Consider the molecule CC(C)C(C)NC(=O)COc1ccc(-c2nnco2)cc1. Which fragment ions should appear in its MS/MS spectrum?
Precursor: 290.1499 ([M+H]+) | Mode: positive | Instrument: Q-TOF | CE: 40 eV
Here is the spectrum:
+ (below 5%): m/z 86.097 [C5H12N+]; 93.034 [C6H5O+]; 118.029 [C7H4NO+]; 220.072 [C10H10N3O3+]
++ (5-30%): m/z 120.045 [C7H6NO+]; 128.108 [C7H14NO+]; 145.040 [C8H5N2O+]; 147.056 [C8H7N2O+]; 175.050 [C9H7N2O2+]; 178.050
+++ (above 30% of base peak): m/z 121.029; 163.051 [C8H7N2O2+]
CCS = 176.6
